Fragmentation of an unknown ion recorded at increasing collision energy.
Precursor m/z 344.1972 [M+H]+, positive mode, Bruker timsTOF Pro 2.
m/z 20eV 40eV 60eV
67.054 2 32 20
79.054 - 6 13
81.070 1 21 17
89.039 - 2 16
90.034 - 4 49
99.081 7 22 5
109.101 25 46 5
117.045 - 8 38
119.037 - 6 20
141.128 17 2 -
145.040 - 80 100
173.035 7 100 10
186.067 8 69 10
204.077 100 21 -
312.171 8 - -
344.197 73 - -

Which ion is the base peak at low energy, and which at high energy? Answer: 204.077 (C10H10N3O2+) and 145.040 (C8H5N2O+), respectively.
{"fragments": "204.077 C10H10N3O2+; 186.067 C10H8N3O+; 173.035 C9H5N2O2+; 145.040 C8H5N2O+; 141.128 C9H17O+; 117.045 C7H5N2+; 109.101 C8H13+; 99.081 C6H11O+", "formula": "C19H25N3O3", "smiles": "c1(=O)c(C(=O)N(C)C2CC(OC)C2(CC)CC)n[nH]c2ccccc12"}
